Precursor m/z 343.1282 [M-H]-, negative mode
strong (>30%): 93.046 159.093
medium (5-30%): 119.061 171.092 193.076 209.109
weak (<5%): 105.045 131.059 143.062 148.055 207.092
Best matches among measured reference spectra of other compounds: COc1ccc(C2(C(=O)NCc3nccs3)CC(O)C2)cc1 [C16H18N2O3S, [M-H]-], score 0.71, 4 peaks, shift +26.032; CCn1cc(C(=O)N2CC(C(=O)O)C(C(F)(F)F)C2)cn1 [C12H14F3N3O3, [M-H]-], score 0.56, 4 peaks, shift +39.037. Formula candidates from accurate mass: C16H19F3N2O3 (+2.0 ppm), C10H24N4O7S (-3.2 ppm), C21H22ClFO (+3.4 ppm), C15H21FN2O6 (-8.4 ppm); 72 CHNOPSFCl formulas within 10 ppm. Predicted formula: C16H19F3N2O3. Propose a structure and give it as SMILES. O=C(O)c1cccnc1N1CCC(C(F)(F)F)C2(CCOCC2)C1. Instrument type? Bruker timsTOF Pro 2. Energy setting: 60 eV. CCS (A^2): 172.2.
